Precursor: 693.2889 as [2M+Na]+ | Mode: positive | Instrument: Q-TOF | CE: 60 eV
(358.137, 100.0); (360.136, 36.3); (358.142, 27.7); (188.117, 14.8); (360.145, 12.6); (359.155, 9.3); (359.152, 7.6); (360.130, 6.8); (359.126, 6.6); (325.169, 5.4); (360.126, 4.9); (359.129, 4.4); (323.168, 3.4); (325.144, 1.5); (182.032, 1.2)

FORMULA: C16H22ClN5O
NAME: 2-(4-chloro-3,5-dimethyl-1H-pyrazol-1-yl)-1-{2-[(1H-pyrazol-1-yl)methyl]piperidin-1-yl}ethan-1-one
SMILES: Cc1nn(CC(=O)N2CCCCC2Cn2cccn2)c(C)c1Cl
